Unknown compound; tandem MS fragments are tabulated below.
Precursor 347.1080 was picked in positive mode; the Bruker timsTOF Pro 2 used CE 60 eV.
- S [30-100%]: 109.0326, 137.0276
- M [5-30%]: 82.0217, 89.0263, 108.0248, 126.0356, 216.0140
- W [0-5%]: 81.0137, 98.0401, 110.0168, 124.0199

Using [M+H]+, the arithmetic 347.1080 - 1.0073 gives 346.1007 Da for M.
Accurate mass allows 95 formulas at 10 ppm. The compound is C14H19FN2O5S (+2.5 ppm, 6 rings plus double bonds).
Given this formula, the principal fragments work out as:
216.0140 C8H7FNO3S+, loss of C6H13NO2
108.0248 C6H3FN+, loss of C8H17NO5S
89.0263 C6H3N+, loss of C8H17FNO5S
Which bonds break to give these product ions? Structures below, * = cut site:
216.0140 *C(=O)c1ccc(F)c(NS(C)(=O)=O)c1
108.0248 *Nc1cc(*)ccc1F
Best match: CCOC(=O)CN(CC)C(=O)c1ccc(F)c(NS(C)(=O)=O)c1 [C14H19FN2O5S]
